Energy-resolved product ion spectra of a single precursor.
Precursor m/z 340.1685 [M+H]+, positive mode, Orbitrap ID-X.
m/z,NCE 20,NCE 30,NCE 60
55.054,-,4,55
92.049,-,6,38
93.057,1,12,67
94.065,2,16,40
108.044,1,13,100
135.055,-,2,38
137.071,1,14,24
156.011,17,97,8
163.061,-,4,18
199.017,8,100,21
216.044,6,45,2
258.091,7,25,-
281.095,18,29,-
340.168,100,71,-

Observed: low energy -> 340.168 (C16H26N3O3S+) base peak; high energy -> 108.044 (C6H6NO+) base peak.
{"fragments": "281.095 C13H17N2O3S+, 258.091 C10H16N3O3S+, 216.044 C7H10N3O3S+, 199.017 C7H7N2O3S+, 156.011 C6H6NO2S+, 137.071 C7H9N2O+, 135.055 C7H7N2O+, 108.044 C6H6NO+", "formula": "C16H25N3O3S", "smiles": "O=S(=O)(NC(C)C)c1ccc(NC(=O)NC2CCCCC2)cc1", "name": "4-{[(cyclohexylamino)carbonyl]amino}-N-isopropylbenzenesulfonamide"}
